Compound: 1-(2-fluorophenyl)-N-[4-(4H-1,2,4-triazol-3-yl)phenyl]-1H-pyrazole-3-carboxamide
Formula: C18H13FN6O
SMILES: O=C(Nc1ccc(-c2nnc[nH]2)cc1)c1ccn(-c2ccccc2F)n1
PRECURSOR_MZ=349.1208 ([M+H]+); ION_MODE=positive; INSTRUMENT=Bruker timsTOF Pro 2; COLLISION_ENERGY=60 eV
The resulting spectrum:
> 30 %: [134.041; 145.041; 160.049; 187.062; 189.047]
5–30 %: [90.035; 95.030; 107.030; 114.035; 116.050; 117.048; 133.040; 135.051; 141.046]
Ion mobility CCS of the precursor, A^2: 193.5
